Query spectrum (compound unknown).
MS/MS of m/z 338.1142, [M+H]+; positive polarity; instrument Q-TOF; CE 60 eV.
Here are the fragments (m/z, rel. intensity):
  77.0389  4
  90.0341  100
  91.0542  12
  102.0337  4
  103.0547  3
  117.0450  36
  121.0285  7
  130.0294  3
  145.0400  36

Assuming [M+H]+, what neutral mass results? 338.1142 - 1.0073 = 337.1069 Da.
Mass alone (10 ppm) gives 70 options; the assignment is C18H15N3O4, error +2.0 ppm, RDBE 13.
What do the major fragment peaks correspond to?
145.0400 C8H5N2O+, loss of C10H11NO3
121.0285 C7H5O2+, loss of C11H11N3O2
117.0450 C7H5N2+, loss of C11H11NO4
103.0547 C8H7+, loss of C10H9N3O4
102.0337 C7H4N+, loss of C11H12N2O4
91.0542 C7H7+, loss of C11H9N3O4
77.0389 C6H5+, loss of C12H11N3O4; phenyl
Proposed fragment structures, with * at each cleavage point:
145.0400 *c1n[nH]c(=O)c2ccccc12
121.0285 *COc1ccccc1O*
77.0389 *c1ccccc1*
Structure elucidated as O=C(NCC1COc2ccccc2O1)c1n[nH]c(=O)c2ccccc12; its formula is C18H15N3O4.
